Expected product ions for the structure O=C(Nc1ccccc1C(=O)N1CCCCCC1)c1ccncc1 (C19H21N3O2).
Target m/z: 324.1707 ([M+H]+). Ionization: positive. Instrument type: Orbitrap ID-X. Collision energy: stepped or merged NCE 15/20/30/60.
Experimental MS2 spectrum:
tall, over 30% at m/z 225.0659.
medium, 5 to 30% at m/z 324.1705 100.1119 197.0709 106.0286.
short, up to 5% at m/z 146.0237.
